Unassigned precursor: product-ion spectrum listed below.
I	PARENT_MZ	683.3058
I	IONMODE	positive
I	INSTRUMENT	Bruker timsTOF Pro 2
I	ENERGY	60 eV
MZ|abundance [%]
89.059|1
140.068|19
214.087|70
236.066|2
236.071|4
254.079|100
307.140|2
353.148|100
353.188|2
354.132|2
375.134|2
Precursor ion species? [2M+Na]+
Empirical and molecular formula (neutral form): C18H22N2O4
Substructures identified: carboxylic acid, amide, benzene ring
Translate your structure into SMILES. CC(C)C(NC(=O)CCCc1ncc(-c2ccccc2)o1)C(=O)O
